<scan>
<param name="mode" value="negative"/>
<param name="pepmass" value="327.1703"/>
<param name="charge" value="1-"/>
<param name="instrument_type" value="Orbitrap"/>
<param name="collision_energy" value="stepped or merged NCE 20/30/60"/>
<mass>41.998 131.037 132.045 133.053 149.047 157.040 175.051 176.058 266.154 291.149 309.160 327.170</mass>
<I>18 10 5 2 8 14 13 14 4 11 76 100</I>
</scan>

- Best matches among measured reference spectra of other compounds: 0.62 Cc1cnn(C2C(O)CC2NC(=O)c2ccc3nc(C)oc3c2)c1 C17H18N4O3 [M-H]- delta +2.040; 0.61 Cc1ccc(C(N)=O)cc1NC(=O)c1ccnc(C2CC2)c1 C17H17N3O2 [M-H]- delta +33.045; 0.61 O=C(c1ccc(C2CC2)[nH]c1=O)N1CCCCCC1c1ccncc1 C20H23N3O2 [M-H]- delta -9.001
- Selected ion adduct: [M-H]-
- Neutral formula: C19H24N2O3
- Product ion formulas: 309.160 C19H21N2O2-, 291.149 C19H19N2O-, 176.058 C9H8N2O2-, 175.051 C9H7N2O2-, 157.040 C9H5N2O-, 149.047 C8H7NO2-, 131.037 C8H5NO-, 41.998 CNO-
- What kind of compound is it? Benzoic acids and derivatives
- Please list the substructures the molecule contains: amide; phenol; alcohol; secondary amine; benzene ring
- Identify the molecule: labetalol
- SMILES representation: OC(CNC(C)CCc1ccccc1)c1ccc(O)c(C(N)=O)c1
